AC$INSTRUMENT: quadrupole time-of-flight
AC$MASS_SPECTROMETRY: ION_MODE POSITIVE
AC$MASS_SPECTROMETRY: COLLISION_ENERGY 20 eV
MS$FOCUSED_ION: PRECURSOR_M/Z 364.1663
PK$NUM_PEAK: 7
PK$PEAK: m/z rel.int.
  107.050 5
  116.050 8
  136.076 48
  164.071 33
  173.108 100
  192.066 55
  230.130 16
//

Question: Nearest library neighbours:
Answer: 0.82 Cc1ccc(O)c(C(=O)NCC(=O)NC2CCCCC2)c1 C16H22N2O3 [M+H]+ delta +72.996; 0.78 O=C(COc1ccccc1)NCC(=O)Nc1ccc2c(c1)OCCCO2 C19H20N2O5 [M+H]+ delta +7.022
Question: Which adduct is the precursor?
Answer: [M+H]+
Question: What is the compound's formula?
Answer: C21H21N3O3
Question: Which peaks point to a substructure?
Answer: 107.050 = hydroxybenzyl
Question: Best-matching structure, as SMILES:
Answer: N#Cc1ccc(CN(C(=O)CNC(=O)Cc2ccc(O)cc2)C2CC2)cc1
